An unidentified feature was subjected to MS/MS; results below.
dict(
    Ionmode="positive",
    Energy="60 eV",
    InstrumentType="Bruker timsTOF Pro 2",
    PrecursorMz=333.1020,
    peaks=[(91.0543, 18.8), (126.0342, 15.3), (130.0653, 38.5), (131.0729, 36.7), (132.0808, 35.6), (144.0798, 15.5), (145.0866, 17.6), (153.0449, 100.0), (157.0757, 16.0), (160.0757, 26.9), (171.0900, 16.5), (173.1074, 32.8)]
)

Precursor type [M+H]+; M(neutral) = 333.1020 - 1.0073 = 332.0947 Da.
How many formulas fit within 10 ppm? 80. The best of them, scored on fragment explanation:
C13H10F2N8O +0.5 ppm, 95%
C23H12N2O -0.7 ppm, 91%
C15H16N4O3S +1.2 ppm, 100%
The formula C15H16N4O3S best accounts for the observed fragments, at +1.2 ppm and RDBE 10.
Working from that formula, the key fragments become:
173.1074 C11H13N2+, loss of C4H4N2O3S
153.0449 C10H5N2+, loss of C5H12N2O3S
91.0543 C7H7+, loss of C8H10N4O3S
Output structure Cc1nc(CS(=O)(=O)c2nccn2-c2ccc(C)c(C)c2)no1, formula C15H16N4O3S.
